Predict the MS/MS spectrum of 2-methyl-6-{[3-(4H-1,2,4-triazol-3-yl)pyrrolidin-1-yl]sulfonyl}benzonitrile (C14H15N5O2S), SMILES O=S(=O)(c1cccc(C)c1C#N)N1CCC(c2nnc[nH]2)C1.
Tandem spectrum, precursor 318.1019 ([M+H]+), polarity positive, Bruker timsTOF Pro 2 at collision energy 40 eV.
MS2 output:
#peak_mz	Rel. Int.
96.057	100
110.062	82
137.083	67
116.050	11
70.041	11
83.049	6
318.103	6
122.072	5
168.082	5
68.051	5
180.012	5
108.057	5
Collision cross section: 169.9
